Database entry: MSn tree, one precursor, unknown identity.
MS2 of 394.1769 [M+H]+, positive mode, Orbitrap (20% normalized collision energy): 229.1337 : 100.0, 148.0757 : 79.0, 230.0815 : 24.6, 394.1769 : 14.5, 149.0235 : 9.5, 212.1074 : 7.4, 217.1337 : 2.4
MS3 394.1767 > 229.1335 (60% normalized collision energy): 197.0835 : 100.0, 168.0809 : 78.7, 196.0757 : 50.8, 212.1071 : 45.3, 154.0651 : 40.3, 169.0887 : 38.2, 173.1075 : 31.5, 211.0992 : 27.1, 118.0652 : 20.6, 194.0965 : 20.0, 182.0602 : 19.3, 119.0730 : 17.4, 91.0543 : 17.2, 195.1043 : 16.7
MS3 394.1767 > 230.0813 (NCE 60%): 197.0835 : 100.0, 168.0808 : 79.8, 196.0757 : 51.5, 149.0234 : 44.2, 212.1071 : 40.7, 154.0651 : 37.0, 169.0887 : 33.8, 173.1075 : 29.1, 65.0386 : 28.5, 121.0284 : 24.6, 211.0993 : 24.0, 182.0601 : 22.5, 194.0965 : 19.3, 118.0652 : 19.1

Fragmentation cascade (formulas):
C22H24N3O4+ -(C8H7NO3)-> C14H17N2O+
C22H24N3O4+ -(C9H12N2O)-> C13H12NO3+
{"formula": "C22H23N3O4", "class": "Piperidines / N-acylpiperidines", "smiles": "Cc1ccc2c(c1)C(=O)NC1(CCN(C(=O)c3ccc4c(c3)OCO4)CC1)N2C"}
